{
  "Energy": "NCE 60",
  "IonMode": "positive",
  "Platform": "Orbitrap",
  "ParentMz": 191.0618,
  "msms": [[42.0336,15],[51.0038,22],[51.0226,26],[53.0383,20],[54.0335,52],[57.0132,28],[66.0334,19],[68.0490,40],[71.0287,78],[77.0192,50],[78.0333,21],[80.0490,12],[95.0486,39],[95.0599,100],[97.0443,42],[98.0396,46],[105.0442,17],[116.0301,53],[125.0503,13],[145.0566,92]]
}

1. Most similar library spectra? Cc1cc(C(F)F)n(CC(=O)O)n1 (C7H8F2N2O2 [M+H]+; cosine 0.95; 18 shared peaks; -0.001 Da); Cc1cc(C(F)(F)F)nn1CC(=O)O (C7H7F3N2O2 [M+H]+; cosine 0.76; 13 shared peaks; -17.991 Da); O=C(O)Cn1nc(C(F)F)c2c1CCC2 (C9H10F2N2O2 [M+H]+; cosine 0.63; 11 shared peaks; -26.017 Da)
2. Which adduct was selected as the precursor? [M+H]+
3. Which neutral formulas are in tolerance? C10H7FN2O (+1.5 ppm), C12H11Cl (-2.1 ppm), C7H8F2N2O2 (-4.5 ppm)
4. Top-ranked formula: C7H8F2N2O2
5. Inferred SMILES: Cc1cc(C(F)F)nn1CC(=O)O
